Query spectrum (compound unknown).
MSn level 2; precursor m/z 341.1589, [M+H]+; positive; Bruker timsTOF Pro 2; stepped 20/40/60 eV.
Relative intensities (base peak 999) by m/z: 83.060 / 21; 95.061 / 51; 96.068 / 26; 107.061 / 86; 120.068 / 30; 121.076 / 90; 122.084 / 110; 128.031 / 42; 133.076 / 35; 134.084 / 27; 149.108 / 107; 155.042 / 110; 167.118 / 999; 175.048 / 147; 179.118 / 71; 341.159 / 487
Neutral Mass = 340.1511
Fragments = 179.118 C10H15N2O+; 175.048 C7H6F3N2+; 167.118 C9H15N2O+; 155.042 C7H5F2N2+; 149.108 C9H13N2+; 122.084 C7H10N2+; 121.076 C7H9N2+; 107.061 C6H7N2+
Formula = C16H19F3N4O
Groups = aniline nitrogen, pyridine, imidazole, trifluoromethyl
Smiles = Cn1ccnc1C1OCCCC1CNc1cccc(C(F)(F)F)n1
